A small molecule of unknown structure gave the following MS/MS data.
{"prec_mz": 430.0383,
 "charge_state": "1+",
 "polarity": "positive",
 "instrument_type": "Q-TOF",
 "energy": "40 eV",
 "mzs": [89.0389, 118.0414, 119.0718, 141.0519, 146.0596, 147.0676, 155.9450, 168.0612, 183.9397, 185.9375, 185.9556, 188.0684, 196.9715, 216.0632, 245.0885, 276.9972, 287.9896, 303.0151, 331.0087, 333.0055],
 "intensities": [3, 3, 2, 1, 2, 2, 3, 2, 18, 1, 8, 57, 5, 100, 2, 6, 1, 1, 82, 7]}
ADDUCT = [M+H]+
FORMULA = C17H15BrF3N3O2
SMILES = CN(Cc1ccc(C(=O)NCC(F)(F)F)cc1)C(=O)c1cncc(Br)c1
NAME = 5-bromo-N-methyl-N-({4-[(2,2,2-trifluoroethyl)carbamoyl]phenyl}methyl)pyridine-3-carboxamide
